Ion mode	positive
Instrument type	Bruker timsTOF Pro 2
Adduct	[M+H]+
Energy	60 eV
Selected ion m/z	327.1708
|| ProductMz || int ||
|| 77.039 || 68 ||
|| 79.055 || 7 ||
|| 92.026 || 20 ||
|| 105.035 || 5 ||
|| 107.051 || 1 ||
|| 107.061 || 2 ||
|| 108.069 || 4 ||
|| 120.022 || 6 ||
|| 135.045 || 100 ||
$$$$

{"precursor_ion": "C19H23N2O3+", "formula": "C19H22N2O3", "smiles": "COc1ccccc1C(=O)Nc1ccc(NC2CCOCC2)cc1"}
